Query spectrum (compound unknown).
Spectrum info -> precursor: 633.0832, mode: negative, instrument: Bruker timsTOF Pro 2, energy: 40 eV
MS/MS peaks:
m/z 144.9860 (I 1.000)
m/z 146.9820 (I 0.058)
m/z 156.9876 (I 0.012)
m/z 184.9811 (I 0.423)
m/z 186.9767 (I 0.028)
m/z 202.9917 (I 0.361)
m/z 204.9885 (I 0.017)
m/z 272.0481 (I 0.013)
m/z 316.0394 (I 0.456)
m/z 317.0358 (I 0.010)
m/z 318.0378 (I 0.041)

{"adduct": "[2M-H]-", "formula": "C13H13ClFNO5", "smiles": "O=C(O)C1COCCN1C(=O)COc1ccc(F)c(Cl)c1"}
